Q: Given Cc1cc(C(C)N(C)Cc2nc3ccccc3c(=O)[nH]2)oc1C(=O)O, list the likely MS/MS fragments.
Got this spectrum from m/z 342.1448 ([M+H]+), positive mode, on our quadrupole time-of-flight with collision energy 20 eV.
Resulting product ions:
> 147.056 67 "C8H7N2O+"
> 153.055 999 "C8H9O3+"
> 190.098 646 "C10H12N3O+"
> 342.146 21 "C18H20N3O4+"
